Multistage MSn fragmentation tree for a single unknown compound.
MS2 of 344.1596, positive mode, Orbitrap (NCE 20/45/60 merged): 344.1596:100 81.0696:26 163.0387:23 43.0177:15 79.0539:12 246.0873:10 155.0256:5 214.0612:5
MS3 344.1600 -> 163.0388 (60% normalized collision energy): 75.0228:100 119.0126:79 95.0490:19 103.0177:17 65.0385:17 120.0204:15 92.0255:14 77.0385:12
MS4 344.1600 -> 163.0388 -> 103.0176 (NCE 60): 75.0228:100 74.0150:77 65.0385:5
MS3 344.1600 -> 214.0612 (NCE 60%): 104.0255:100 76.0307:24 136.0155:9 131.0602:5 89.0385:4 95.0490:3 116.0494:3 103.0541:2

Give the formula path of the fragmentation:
C18H22N3O4+ -(C9H15N3O)-> C9H7O3+ -(C2H4O2)-> C7H3O+
C18H22N3O4+ -(C7H14O2)-> C11H8N3O2+
Adduct	[M+H]+
Formula	C18H21N3O4
Smiles	COC(=O)c1ccc(C(=O)Nc2cnn(CC3CCCCO3)c2)cc1
